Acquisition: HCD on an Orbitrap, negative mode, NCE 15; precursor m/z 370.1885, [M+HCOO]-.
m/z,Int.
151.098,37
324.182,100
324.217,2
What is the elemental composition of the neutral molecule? C18H23N5O. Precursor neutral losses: CH2O2 (formic acid from the adduct) to 324.182. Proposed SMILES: C1(C)c2ccccc2CC1NC(=O)Nc1cc(C)nnc1N(C)C.
